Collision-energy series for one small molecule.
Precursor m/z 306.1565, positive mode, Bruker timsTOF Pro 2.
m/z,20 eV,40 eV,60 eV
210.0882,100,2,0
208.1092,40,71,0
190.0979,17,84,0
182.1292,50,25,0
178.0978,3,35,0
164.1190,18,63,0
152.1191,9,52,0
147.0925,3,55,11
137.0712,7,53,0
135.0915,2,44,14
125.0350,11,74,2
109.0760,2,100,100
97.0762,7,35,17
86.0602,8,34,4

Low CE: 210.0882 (C9H12N3O3+) most intense. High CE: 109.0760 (C6H9N2+) most intense.
{"adduct": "[M+H]+", "formula": "C14H19N5O3", "smiles": "Cc1conc1NC(=O)NC1CCOC1c1cnn(C)c1C"}
